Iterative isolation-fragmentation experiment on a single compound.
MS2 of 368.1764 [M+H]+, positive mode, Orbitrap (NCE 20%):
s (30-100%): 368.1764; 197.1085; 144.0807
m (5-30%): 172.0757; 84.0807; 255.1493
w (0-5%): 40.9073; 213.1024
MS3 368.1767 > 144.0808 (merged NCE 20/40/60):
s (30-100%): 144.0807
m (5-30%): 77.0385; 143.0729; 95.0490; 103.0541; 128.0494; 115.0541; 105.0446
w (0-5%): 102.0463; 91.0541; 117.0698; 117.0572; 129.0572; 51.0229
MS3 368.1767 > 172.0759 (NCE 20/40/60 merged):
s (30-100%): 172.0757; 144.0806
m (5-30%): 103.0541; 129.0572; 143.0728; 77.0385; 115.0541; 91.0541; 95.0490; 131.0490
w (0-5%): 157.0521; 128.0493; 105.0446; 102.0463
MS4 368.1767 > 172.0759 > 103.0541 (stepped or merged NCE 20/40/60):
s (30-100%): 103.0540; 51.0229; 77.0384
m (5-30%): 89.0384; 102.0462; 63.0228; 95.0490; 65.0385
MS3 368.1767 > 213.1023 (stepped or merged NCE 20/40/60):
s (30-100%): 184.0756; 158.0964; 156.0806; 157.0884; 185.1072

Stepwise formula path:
C21H23FN3O2+ -(C11H13FN2O2)-> C10H10N+
C21H23FN3O2+ -(C10H13FN2O)-> C11H10NO+
C21H23FN3O2+ -(C8H10FNO)-> C13H13N2O+
- What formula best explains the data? C21H22FN3O2
- Record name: 1-(3-{[(5-fluoropyridin-2-yl)oxy]methyl}pyrrolidin-1-yl)-2-(1-methyl-1H-indol-3-yl)ethan-1-one
- Best-matching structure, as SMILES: Cn1cc(CC(=O)N2CCC(COc3ccc(F)cn3)C2)c2ccccc21
